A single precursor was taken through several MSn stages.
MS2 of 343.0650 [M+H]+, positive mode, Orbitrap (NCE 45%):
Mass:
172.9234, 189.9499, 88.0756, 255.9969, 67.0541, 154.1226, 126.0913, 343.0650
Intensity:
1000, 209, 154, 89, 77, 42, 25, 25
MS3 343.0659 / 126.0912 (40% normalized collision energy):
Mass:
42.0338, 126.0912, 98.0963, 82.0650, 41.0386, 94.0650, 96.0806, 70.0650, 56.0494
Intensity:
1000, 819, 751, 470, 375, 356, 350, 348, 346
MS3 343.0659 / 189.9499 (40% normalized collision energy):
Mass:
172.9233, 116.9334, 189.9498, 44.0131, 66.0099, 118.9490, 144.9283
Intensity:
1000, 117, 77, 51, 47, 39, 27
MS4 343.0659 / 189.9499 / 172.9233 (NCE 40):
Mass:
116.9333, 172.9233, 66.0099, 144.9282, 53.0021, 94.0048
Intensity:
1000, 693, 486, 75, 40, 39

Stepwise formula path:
C14H20BrN2O3+, minus C7H8BrNO2 gives C7H12NO+
C14H20BrN2O3+, minus C9H15NO gives C5H5BrNO2+, minus H3N gives C5H2BrO2+
Chemical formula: C14H19BrN2O3
Putative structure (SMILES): O=C(NCC1(N2CCOCC2)CCC1)c1ccc(Br)o1
